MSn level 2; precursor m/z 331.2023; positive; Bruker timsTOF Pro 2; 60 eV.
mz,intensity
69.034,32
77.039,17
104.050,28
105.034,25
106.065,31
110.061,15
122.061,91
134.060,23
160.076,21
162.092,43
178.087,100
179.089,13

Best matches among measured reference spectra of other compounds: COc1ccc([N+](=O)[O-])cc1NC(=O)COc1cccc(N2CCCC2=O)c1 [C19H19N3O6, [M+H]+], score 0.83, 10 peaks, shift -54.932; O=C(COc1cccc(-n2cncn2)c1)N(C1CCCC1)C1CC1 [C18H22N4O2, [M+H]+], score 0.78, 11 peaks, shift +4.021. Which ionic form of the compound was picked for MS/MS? [M+H]+. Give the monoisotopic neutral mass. 330.1943. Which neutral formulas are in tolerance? C10H28FN6O3P (+1.7 ppm), C19H26N2O3 (+2.1 ppm), C17H31O4P (-2.9 ppm); 25 CHNOPSFCl formulas within 10 ppm. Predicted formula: C19H26N2O3. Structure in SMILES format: O=C(COc1cccc(N2CCCC2=O)c1)NC1CCCCCC1. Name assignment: N-cycloheptyl-2-[3-(2-oxopyrrolidin-1-yl)phenoxy]acetamide.
